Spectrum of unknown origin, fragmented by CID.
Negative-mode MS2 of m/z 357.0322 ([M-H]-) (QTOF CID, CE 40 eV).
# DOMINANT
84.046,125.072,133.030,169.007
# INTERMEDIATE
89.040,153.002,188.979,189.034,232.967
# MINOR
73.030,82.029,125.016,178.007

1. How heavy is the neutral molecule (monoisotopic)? 358.0390
2. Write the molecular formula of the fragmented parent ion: C14H14ClN2O5S-
3. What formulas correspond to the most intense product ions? 169.007 C8H6ClO2-, 153.002 C7H5O2S-, 133.030 C8H5O2-, 125.072 C6H9N2O-, 84.046 C4H6NO-
4. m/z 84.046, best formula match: C4H6NO-
5. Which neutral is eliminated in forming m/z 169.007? C6H8N2O3S
6. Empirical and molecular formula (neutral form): C14H15ClN2O5S
7. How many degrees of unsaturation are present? 8
8. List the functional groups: carboxylic acid, aniline nitrogen, sulfonamide, benzene ring, aryl chloride
9. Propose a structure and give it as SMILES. CCc1onc(C)c1NS(=O)(=O)c1cc(Cl)cc(C(=O)O)c1C
